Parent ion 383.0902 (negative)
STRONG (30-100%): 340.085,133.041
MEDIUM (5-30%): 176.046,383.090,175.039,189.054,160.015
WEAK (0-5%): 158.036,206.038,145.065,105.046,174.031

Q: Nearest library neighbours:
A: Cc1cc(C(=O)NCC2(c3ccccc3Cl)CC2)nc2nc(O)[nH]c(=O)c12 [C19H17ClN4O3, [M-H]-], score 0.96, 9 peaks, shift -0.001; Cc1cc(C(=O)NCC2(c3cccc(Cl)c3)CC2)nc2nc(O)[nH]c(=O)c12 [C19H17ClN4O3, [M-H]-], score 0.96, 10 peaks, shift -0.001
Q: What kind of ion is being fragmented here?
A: [M-H]-
Q: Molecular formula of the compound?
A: C19H17ClN4O3
Q: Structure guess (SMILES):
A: Cc1cc(C(=O)NCC2(c3ccc(Cl)cc3)CC2)nc2nc(O)[nH]c(=O)c12
Q: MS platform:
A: Bruker timsTOF Pro 2
Q: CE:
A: 40 eV
Q: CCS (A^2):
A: 193.9
